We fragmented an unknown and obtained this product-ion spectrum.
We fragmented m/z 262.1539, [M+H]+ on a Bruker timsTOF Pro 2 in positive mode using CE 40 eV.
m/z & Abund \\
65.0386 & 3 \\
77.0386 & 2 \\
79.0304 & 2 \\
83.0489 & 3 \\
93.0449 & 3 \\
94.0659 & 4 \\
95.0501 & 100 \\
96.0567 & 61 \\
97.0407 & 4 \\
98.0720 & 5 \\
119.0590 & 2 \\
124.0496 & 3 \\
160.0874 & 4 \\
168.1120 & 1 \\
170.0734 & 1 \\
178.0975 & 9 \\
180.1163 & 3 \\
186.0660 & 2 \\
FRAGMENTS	178.0975 C9H12N3O+, 160.0874 C9H10N3+, 98.0720 C4H8N3+, 96.0567 C4H6N3+, 95.0501 C6H7O+
FORMULA	C14H19N3O2
RDBE	7
NAME	3-methyl-N-{1-[(5-methylfuran-2-yl)methyl]-1H-pyrazol-5-yl}butanamide
SMILES	Cc1ccc(Cn2nccc2NC(=O)CC(C)C)o1
